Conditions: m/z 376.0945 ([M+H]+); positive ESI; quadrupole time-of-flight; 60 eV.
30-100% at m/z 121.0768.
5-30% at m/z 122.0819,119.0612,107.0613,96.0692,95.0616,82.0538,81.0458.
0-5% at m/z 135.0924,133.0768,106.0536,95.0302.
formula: C15H16F3N3O3S
smiles: O=S(=O)(NCC1CCc2nccn2C1)c1ccccc1OC(F)(F)F
name: N-({5H,6H,7H,8H-imidazo[1,2-a]pyridin-6-yl}methyl)-2-(trifluoromethoxy)benzene-1-sulfonamide
